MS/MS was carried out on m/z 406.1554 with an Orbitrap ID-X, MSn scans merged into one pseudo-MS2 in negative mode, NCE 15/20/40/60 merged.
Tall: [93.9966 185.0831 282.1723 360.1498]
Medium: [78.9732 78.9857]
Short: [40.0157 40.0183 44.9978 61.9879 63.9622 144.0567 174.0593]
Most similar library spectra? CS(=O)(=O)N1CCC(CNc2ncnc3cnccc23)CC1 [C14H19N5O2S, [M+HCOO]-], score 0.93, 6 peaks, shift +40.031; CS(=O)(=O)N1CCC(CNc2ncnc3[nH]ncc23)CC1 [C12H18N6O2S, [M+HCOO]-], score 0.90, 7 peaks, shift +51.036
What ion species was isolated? [M+HCOO]-
So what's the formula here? C17H23N5O2S
Interpreted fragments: 360.1498 C17H22N5O2S-; 282.1723 C16H20N5-; 185.0831 C10H9N4-; 93.9966 CH4NO2S-; 78.9857 CH3O2S-
Deduced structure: Cc1nc(NC2CCCC2CNS(C)(=O)=O)cc(-c2ccccn2)n1
